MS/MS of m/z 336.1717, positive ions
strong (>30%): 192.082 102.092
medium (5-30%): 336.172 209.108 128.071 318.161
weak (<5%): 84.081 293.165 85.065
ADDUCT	[M+H]+
FORMULA	C20H21N3O2
FRAGMENTS	318.161 C20H20N3O+; 209.108 C14H13N2+; 192.082 C14H10N+; 128.071 C6H10NO2+; 102.092 C5H12NO+
SMILES	N#Cc1ccccc1-c1ccc(CNC(=O)N2CCCC2CO)cc1
INSTRUMENT	Bruker timsTOF Pro 2
COLLISION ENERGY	20 eV
CCS	172.9
